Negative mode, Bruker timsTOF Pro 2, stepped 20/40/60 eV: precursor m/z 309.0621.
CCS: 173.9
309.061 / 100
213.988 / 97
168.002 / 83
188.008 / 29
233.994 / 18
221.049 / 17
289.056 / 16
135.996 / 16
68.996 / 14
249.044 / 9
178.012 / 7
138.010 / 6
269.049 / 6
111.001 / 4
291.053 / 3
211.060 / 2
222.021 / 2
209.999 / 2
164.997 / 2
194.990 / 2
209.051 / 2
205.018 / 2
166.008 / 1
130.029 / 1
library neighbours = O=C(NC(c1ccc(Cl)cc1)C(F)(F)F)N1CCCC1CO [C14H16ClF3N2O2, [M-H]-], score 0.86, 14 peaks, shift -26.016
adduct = [M-H]-
candidate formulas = C12H14ClF3N2O2 (-0.7 ppm), C9H16Cl2N6O2 (-5.8 ppm), C13H15FN4S2 (-9.2 ppm); 64 CHNOPSFCl formulas within 10 ppm
formula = C12H14ClF3N2O2
fragments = 213.988 C9H3ClF2NO-, 188.008 C8H5ClF2N-, 168.002 C8H4ClFN-
smiles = CN(CCO)C(=O)NC(c1ccc(Cl)cc1)C(F)(F)F
